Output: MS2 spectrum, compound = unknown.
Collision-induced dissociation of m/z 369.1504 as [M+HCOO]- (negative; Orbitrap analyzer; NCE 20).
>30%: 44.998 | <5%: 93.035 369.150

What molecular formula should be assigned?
C16H24N2O3S
Please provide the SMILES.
COC1(CNC(=O)NCCOc2ccccc2)CCSCC1
